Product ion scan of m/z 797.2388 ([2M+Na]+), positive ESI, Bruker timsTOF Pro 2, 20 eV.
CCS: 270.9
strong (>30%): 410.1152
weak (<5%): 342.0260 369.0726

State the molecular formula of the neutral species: C19H21N3O4S.
